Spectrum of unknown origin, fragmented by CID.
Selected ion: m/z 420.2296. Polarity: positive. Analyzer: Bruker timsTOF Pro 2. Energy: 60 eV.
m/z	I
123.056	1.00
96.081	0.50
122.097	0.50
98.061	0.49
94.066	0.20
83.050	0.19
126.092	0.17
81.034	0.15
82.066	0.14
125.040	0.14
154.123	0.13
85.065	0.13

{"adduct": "[M+H]+", "formula": "C22H30FN3O4", "smiles": "C1CC(OC)(c2nc(C3CCOCC3)no2)CCN1CCCOc1ccc(F)cc1"}
